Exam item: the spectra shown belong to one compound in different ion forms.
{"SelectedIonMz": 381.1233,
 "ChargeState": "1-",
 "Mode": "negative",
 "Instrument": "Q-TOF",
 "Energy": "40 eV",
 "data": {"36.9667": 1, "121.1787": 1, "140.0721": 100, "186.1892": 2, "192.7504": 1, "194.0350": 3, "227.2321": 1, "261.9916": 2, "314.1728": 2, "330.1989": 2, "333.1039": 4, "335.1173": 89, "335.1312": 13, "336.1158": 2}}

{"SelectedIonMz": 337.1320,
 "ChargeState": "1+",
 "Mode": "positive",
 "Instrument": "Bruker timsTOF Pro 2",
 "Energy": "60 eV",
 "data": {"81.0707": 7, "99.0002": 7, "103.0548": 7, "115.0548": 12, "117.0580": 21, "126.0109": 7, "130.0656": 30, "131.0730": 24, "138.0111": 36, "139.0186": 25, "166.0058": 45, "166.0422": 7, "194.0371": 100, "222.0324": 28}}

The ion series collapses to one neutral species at 336.1251 from 381.1233 as [M+HCOO]-, 336.1247 from 337.1320 as [M+H]+.
Based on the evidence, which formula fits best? C17H21ClN2O3. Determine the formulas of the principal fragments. from the [M+H]+ precursor, 222.0324 C11H9ClNO2+; 194.0371 C10H9ClNO+; 166.0058 C8H5ClNO+; 138.0111 C7H5ClN+; 130.0656 C9H8N+. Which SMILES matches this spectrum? N(C(=O)c1cc(N2CCCC2=O)ccc1Cl)C1(CO)CCCC1.
